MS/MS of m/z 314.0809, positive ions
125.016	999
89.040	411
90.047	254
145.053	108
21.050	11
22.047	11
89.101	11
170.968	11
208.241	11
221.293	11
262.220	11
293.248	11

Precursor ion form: [M+H]+
What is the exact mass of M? 313.0730
Possible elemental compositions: C9H17Cl2F4N3 (+0.2 ppm), C7H14Cl2FN9 (+1.0 ppm), C12H13ClFN5O2 (-1.8 ppm), C15H12ClN5O (+1.9 ppm), C14H13F2NO5 (-8.2 ppm); 61 CHNOPSFCl formulas within 10 ppm
Molecular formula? C15H12ClN5O
For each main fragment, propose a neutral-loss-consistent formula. 125.016 C7H6Cl+, 90.047 C7H6+, 89.040 C7H5+
Determine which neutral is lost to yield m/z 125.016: C8H7N5O
Proposed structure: O=C(NCc1ccc(Cl)cc1)c1cccc(-n2cnnn2)c1
MS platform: Bruker timsTOF Pro 2
Energy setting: 60 eV
CCS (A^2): 186.8
